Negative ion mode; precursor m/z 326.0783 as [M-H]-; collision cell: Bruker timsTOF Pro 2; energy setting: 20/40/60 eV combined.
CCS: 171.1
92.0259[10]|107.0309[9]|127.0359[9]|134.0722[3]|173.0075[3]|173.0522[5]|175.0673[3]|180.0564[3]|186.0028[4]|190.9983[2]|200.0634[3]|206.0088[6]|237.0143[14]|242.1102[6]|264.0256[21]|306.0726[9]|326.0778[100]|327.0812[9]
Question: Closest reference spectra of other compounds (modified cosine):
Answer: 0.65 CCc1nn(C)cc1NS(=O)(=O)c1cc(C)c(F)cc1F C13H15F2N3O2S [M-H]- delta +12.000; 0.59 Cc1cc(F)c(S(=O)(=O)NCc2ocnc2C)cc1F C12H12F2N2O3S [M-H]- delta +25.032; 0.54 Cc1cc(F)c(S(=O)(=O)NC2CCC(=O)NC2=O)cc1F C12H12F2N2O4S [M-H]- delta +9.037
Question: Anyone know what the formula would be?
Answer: C14H15F2N3O2S
Question: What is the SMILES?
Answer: Cc1cc(S(=O)(=O)NC2CC(C)n3ccnc32)c(F)cc1F
